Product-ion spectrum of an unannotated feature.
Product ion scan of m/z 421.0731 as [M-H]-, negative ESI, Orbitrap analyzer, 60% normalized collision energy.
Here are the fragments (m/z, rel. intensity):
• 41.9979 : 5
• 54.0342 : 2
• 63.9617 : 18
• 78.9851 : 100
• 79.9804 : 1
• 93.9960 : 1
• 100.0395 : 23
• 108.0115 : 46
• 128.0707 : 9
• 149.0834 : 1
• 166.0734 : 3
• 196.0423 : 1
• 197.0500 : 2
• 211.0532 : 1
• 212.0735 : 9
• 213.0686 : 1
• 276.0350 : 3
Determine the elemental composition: C15H22N2O8S2. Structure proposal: Cc1ccc(S(=O)(=O)NC(CCC(=O)O)C(=O)O)c(C)c1N(C)S(C)(=O)=O.
